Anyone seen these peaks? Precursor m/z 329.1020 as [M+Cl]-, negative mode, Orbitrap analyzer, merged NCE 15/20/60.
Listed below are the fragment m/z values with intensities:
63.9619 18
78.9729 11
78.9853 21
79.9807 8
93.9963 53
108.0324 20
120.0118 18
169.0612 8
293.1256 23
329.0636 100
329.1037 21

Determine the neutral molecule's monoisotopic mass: 294.1328
Which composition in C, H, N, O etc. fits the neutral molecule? C13H18N4O4
Proposed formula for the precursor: C13H18ClN4O4-
Determine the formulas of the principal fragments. 293.1256 C13H17N4O4-, 169.0612 C7H9N2O3-
Identify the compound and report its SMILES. COc1ccc(NC(=O)NCC(=O)N2CCOCC2)cn1
